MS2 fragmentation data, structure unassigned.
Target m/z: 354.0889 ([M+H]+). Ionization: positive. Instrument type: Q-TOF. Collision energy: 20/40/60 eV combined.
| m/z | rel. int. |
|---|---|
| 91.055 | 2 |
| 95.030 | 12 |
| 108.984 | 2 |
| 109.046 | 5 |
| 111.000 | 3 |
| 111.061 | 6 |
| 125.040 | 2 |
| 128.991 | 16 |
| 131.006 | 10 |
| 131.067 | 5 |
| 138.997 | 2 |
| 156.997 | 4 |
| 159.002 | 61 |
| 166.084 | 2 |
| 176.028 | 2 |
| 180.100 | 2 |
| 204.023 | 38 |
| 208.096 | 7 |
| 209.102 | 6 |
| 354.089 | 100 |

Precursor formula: C15H17ClF4NO2+. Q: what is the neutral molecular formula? C15H16ClF4NO2. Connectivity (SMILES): O=C(COc1ccc(F)cc1Cl)NC1CCCC(C(F)(F)F)C1.
